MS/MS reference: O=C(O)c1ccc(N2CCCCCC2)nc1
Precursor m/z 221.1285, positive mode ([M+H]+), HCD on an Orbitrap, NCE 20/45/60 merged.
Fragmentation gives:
55.054:20[C4H7+] 78.034:2[C5H4N+] 121.040:2[C6H5N2O+] 133.040:5[C7H5N2O+] 139.050:10[C6H7N2O2+] 151.050:35[C7H7N2O2+] 203.093:10 219.113:3 221.128:100[C12H17N2O2+]
